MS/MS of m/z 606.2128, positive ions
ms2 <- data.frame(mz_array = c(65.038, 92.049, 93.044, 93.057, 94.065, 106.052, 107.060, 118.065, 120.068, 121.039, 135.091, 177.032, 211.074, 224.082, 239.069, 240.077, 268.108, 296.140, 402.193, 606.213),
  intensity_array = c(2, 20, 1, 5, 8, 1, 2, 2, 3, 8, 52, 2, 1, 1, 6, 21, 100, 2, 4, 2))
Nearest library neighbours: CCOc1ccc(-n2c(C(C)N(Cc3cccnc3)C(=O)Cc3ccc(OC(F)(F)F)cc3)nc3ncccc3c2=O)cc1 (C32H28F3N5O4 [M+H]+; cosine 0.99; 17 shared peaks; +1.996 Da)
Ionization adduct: [M+H]+
Q: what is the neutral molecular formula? C32H27F4N5O3
What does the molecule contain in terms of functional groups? amide, benzene ring, pyridine, pyrimidine, trifluoromethyl, aryl fluoride
Which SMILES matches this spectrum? CCOc1ccc(-n2c(C(C)N(Cc3cccnc3)C(=O)Cc3ccc(F)c(C(F)(F)F)c3)nc3ncccc3c2=O)cc1
Which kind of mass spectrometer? Orbitrap ID-X
Collision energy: merged NCE 20/30/60
